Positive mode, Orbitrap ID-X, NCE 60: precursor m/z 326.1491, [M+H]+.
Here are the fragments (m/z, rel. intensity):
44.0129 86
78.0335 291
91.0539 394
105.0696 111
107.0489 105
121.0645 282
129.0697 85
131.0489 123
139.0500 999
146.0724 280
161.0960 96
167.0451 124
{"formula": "C18H19N3O3", "smiles": "COc1ccc(C2CCN(C(=O)c3ccc(C(N)=O)cn3)C2)cc1"}
